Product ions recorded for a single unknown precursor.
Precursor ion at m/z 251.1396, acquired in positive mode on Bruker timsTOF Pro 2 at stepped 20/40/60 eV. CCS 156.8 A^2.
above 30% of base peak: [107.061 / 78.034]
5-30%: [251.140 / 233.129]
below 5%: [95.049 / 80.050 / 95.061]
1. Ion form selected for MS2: [M+H]+
2. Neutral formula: C13H18N2O3
3. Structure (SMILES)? O=C(O)C(CNc1ccccn1)C1CCOCC1
4. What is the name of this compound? 2-(oxan-4-yl)-3-[(pyridin-2-yl)amino]propanoic acid
